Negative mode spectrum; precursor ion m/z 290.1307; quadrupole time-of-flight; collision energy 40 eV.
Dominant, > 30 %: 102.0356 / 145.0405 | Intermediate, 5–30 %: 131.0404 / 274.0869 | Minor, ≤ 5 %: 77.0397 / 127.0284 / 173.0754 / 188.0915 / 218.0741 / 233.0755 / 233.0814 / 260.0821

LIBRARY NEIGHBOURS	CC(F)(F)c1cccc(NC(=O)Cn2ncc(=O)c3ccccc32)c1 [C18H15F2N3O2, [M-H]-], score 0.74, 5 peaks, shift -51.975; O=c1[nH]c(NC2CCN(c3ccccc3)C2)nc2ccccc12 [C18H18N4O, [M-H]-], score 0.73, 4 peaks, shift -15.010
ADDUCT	[M-H]-
FORMULA	C18H17N3O
FRAGMENTS	145.0405 C8H5N2O-; 127.0284 C8H3N2-; 102.0356 C7H4N-
SMILES	N#Cc1ccccc1CNc1ccccc1C(=O)NC1CC1
NAME	2-{[(2-cyanophenyl)methyl]amino}-N-cyclopropylbenzamide
